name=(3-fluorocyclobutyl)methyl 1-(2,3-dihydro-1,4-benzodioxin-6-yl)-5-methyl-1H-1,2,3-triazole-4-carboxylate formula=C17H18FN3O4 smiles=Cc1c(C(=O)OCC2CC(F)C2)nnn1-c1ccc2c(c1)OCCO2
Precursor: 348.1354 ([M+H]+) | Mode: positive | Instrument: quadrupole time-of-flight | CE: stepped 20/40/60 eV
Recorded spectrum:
- s >30%: 216.066 / 160.040 / 262.083 [C12H12N3O4+] / 188.071 / 244.072 [C12H10N3O3+] / 188.035
- m 5-30%: 176.071 / 132.045 / 348.136 [C17H19FN3O4+] / 162.056 / 161.050 / 104.050 / 116.050 / 134.061 / 107.013 / 117.058 / 133.054 / 135.044 [C8H7O2+] / 77.039
- w <5%: 119.013
